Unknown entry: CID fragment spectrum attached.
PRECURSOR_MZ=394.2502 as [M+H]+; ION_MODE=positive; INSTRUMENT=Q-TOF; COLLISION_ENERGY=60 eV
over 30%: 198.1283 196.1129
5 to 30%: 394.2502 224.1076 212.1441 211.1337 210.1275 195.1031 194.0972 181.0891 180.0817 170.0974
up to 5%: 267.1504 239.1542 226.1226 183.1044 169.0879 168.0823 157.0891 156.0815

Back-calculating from [M+H]+, 394.2502 - 1.0073 yields a neutral mass of 393.2429 Da.
Even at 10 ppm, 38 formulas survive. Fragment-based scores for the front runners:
C24H31N3O2 +3.3 ppm, 94%
C29H31N -6.9 ppm, 84%
C26H32FNO -9.8 ppm, 92%
Equal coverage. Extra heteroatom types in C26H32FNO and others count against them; C24H31N3O2 stands (+3.3 ppm, RDBE 11).
How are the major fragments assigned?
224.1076 C15H14NO+, loss of C9H18N2O
198.1283 C14H16N+, loss of C10H16N2O2
196.1129 C14H14N+, loss of C10H18N2O2
181.0891 C13H11N+, loss of C11H21N2O2
170.0974 C12H12N+, loss of C12H20N2O2
Cleaved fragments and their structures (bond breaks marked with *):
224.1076 *C(=O)c1c2c(nc3ccc(C)cc13)CCCC2
198.1283 *c1c2c(nc3ccc(C)cc13)CCCC2
196.1129 *c1c2c(nc3ccc(C)cc13)CCCC2
181.0891 *c1ccc2nc3c(c(*)c2c1)CCCC3
Formula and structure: C24H31N3O2; Cc1ccc2nc3c(c(C(=O)N4CCN(CC5CCOC5)CC4)c2c1)CCCC3
